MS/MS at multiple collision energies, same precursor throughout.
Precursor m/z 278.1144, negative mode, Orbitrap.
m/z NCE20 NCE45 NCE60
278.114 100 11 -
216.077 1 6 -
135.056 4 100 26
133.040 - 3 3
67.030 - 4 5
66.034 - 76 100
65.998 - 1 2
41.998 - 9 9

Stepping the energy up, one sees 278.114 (C13H16N3O4-) lose its lead to 66.034 (C4H4N-).
1. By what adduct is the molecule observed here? [M-H]-
2. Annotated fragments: 135.056 C7H7N2O-; 66.034 C4H4N-
3. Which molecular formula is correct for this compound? C13H17N3O4
4. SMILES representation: O=C(NCC1COCCO1)c1cc(=O)[nH]c(C2CC2)n1
